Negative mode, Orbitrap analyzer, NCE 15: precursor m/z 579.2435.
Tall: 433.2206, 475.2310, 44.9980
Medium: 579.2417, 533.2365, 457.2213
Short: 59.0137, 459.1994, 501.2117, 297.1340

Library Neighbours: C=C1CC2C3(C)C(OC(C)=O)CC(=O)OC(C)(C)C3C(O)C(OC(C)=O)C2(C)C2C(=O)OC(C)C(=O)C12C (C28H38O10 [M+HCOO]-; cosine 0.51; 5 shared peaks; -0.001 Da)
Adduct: [M+HCOO]-
Formula: C28H38O10
Fragments: 475.2310 C26H35O8-, 433.2206 C24H33O7-, 44.9980 CHO2-
Class: Steroids and steroid derivatives / Steroid lactones
Smiles: C=C1CC2C3(C)C(O)CC(=O)C(C)(C)C3C(O)C(OC(C)=O)C2(C)C2C(=O)OC(C)(C(=O)OC)C(=O)C12C
